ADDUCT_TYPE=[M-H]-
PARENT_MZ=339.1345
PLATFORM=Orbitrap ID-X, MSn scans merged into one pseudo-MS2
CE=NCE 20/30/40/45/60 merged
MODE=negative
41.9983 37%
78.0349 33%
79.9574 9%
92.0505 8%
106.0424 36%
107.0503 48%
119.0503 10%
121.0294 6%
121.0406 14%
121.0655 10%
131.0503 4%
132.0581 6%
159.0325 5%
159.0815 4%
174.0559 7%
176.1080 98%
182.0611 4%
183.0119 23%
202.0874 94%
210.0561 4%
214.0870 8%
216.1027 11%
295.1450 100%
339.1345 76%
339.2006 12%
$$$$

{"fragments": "295.1450 C18H19N2O2-, 202.0874 C12H12NO2-, 176.1080 C11H14NO-, 107.0503 C7H7O-, 41.9983 CNO-", "neutral_losses": "CO2 (carbon dioxide) to 295.1450", "formula": "C19H20N2O4", "rdbe": "11", "groups": "carboxylic acid, amide, methoxy, benzene ring, pyridine, pyrrolidine", "smiles": "COc1cccc(CC2CCCN2C(=O)c2cncc(C(=O)O)c2)c1"}
